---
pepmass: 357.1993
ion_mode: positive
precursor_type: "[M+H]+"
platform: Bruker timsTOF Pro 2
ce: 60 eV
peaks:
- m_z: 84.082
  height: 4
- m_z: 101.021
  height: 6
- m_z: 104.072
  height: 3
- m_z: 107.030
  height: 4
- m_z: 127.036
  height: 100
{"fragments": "127.036 C7H5F2+; 84.082 C5H10N+", "formula": "C18H26F2N2O3", "groups": "amide; tertiary amine; benzene ring; morpholine; aryl fluoride", "smiles": "CN(C)C(=O)COCC1CN(Cc2ccc(F)cc2F)CC(C)(C)O1"}
